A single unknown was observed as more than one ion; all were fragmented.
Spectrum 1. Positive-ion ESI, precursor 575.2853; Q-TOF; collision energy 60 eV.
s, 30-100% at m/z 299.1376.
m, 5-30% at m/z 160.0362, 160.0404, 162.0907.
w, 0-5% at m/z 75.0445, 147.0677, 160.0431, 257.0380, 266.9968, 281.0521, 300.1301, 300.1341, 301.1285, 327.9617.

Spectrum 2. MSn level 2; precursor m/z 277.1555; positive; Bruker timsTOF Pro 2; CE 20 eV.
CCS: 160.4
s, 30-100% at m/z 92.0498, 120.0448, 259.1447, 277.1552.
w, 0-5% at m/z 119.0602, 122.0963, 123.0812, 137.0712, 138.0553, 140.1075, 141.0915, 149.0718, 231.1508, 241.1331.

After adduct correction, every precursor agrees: 276.1480 from 575.2853 as [2M+Na]+, 276.1482 from 277.1555 as [M+H]+.
formula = C15H20N2O3
fragments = from the [M+H]+ precursor, 259.1447 C15H19N2O2+; 140.1075 C8H14NO+; 123.0812 C8H11O+; 120.0448 C7H6NO+; 92.0498 C6H6N+
smiles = Cc1cccc(C(=O)N2CCCCC2CCC(=O)O)n1
name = 3-[1-(6-methylpyridine-2-carbonyl)piperidin-2-yl]propanoic acid
